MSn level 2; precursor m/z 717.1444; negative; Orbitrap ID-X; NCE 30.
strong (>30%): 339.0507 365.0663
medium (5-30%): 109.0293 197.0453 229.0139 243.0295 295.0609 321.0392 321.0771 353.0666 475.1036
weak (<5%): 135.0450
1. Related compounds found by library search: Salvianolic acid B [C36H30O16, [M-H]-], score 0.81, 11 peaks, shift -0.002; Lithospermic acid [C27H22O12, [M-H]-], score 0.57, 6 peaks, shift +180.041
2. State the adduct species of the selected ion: [M-H]-
3. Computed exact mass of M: 718.1534
4. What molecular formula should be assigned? C36H30O16
5. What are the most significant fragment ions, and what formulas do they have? 475.1036 C26H19O9-, 365.0663 C20H13O7-, 353.0666 C19H13O7-, 339.0507 C18H11O7-, 295.0609 C17H11O5-, 243.0295 C13H7O5-, 197.0453 C9H9O5-, 109.0293 C6H5O2-
6. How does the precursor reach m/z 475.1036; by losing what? C10H10O7
7. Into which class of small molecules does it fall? Aryltetralin lignans
8. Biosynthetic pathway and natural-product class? Shikimates and Phenylpropanoids > Lignans > Neolignans
9. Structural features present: carboxylic acid, ester, phenol, benzene ring
10. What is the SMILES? O=C(OC(Cc1ccc(O)c(O)c1)C(=O)O)C1=Cc2cc(O)c(O)cc2C(c2ccc(O)c(O)c2)C1C(=O)OC(Cc1ccc(O)c(O)c1)C(=O)O
11. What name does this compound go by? Rabdosiin
12. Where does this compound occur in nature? Arnebia euchroma, Salvia yunnanensis, Lithospermum erythrorhizon, Isodon japonicus
